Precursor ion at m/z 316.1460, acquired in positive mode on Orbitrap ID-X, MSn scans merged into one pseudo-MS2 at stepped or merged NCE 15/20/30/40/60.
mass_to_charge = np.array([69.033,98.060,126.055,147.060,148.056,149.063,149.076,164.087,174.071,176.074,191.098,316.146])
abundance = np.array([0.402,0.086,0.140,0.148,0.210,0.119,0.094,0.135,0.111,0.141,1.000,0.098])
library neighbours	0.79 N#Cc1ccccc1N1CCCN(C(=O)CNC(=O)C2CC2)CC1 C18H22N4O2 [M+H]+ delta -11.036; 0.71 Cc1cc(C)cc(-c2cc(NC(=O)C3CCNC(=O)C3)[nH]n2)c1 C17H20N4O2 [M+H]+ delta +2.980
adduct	[M+H]+
formula	C17H18FN3O2
precursor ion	C17H19FN3O2+
smiles	Cc1ccc(F)cc1C1(c2noc(CNC(=O)C3CC3)n2)CC1
